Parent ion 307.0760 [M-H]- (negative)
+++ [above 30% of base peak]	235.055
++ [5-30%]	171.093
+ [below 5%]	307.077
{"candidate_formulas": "C14H16N2O4S (+0.6 ppm), C10H20F3O3PS (+3.2 ppm), C15H12N6S (-3.7 ppm); 64 CHNOPSFCl formulas within 10 ppm", "formula": "C14H16N2O4S", "precursor_ion": "C14H15N2O4S-", "fragments": "235.055 C11H11N2O2S-", "smiles": "Cc1ccc2cccnc2c1S(=O)(=O)N(C)CCC(=O)O", "instrument": "Bruker timsTOF Pro 2", "collision_energy": "20 eV", "ccs": "166.9"}
